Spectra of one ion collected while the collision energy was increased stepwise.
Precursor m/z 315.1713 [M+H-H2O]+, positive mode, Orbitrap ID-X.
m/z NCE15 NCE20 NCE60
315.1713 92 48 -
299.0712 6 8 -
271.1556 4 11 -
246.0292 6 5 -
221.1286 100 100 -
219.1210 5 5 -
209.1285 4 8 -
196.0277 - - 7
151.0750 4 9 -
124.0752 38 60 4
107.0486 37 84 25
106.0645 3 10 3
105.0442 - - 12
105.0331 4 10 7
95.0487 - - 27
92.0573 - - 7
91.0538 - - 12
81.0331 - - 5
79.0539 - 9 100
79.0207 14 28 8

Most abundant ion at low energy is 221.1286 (C12H17N2O2+); at high energy it is 79.0539 (C6H7+).
Interpreted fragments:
221.1286 C12H17N2O2+, 124.0752 C7H10NO+, 107.0486 C7H7O+, 105.0442 C6H5N2+, 105.0331 C7H5O+, 95.0487 C6H7O+, 91.0538 C7H7+, 79.0539 C6H7+
Empirical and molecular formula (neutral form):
C18H24N2O4
Structure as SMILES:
CCCCOc1ccc(NC(=O)NCCC(O)c2ccoc2)cc1
